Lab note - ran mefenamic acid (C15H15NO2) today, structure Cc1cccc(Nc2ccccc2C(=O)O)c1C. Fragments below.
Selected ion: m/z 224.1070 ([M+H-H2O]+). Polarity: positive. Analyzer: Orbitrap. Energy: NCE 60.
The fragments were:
72.0803(22.5%) 180.0806(61.0%)(C13H10N+) 181.0884(16.8%)(C13H11N+) 208.0757(46.5%)(C14H10NO+) 209.0834(100.0%)(C14H11NO+) 224.1070(19.5%)(C15H14NO+)
